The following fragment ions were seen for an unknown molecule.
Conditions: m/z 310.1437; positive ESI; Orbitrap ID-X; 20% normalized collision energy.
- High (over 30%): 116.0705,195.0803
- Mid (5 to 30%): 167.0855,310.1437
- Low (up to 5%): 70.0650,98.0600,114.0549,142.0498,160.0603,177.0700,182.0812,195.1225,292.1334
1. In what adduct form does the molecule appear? [M+H]+
2. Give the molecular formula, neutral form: C19H19NO3
3. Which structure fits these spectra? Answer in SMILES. c12ccccc1cc(C1CC1C(=O)N1CCC(C(=O)O)C1)cc2
